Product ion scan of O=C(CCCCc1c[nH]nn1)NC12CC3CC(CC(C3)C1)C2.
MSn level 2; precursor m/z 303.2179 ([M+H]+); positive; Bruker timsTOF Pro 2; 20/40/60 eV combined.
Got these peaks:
peaks = {77.0386: 5, 79.0543: (11, "C6H7+"), 81.0700: (4, "C6H9+"), 91.0543: 4, 93.0701: (14, "C7H9+"), 107.0858: (10, "C8H11+"), 135.1175: (100, "C10H15+"), 152.0823: (2, "C7H10N3O+"), 152.1441: (3, "C10H18N+"), 286.1917: (7, "C17H24N3O+"), 303.2189: (52, "C17H27N4O+")}
